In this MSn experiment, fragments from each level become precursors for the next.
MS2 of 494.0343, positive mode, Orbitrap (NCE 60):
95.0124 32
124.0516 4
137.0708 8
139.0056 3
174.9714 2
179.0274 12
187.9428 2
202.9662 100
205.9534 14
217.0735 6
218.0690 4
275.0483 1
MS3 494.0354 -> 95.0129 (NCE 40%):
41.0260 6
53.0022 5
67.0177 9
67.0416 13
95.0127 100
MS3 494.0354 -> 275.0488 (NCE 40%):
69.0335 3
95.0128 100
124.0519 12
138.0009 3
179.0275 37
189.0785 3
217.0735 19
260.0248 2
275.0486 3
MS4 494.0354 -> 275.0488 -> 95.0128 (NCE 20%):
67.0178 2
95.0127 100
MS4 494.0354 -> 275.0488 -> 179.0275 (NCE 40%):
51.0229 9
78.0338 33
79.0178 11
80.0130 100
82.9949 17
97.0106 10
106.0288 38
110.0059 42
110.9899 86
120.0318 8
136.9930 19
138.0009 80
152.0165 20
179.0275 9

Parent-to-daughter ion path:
C21H18Cl2N3O5S+ -(C16H15Cl2N3O3S)-> C5H3O2+
C21H18Cl2N3O5S+ -(C8H7Cl2NO2)-> C13H11N2O3S+ -(C8H8N2OS)-> C5H3O2+
C21H18Cl2N3O5S+ -(C8H7Cl2NO2)-> C13H11N2O3S+ -(C5H4O2)-> C8H7N2OS+
1. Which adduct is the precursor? [M+H]+
2. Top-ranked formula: C21H17Cl2N3O5S
3. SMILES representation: C(=O)(NC(=S)Nc1cc(NC(=O)c2ccco2)ccc1OC)c1cc(Cl)cc(Cl)c1OC
